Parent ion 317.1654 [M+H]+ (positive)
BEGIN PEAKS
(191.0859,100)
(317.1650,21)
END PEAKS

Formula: C13H24N4O3S
Groups: tertiary amine; sulfonamide; piperidine
Smiles: CC(C)(C)c1nc(CN2CCCC(NS(C)(=O)=O)C2)no1
Instrument: Bruker timsTOF Pro 2
Collision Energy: 20 eV
Ccs: 175.5
